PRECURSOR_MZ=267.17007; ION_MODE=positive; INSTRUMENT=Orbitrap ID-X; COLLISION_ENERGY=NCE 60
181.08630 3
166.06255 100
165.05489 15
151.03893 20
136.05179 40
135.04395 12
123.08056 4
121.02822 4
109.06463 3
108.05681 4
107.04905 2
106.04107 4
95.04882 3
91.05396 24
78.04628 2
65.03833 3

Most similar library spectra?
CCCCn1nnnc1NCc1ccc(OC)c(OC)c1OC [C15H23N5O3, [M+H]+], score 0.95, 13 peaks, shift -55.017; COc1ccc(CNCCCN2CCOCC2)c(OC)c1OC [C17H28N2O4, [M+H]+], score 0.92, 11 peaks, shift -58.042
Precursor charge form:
[M+H]+
What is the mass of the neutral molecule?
266.1630
State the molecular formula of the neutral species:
C14H22N2O3
Which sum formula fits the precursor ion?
C14H23N2O3+
Identify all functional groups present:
methoxy; secondary amine; tertiary amine; benzene ring; piperazine
Library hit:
Trimetazidine
Putative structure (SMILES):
COc1ccc(CN2CCNCC2)c(OC)c1OC
